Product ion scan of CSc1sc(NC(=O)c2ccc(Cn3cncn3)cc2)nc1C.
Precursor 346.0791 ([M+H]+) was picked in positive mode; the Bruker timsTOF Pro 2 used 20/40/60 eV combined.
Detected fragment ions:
77.040 Th, 3
89.040 Th, 34
104.051 Th, 15
105.035 Th, 11
116.050 Th, 3
118.043 Th, 4
119.050 Th, 3
131.062 Th, 12
141.046 Th, 3
158.072 Th, 11
159.006 Th, 6
186.067 Th, 100
234.029 Th, 3
249.052 Th, 22
277.047 Th, 68
328.070 Th, 4
346.080 Th, 63
